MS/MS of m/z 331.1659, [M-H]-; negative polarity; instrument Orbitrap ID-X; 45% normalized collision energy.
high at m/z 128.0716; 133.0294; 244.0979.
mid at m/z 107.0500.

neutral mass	332.1736
precursor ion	C18H23N2O4-
fragments	244.0979 C14H14NO3-; 133.0294 C8H5O2-; 128.0716 C6H10NO2-; 107.0500 C7H7O-
neutral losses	C4H9NO (morpholine) to 244.0979
formula	C18H24N2O4
rdbe	8
groups	amide; phenol; benzene ring; piperidine; morpholine
smiles	O=C(Cc1cccc(O)c1)N1CCC(C(=O)N2CCOCC2)CC1
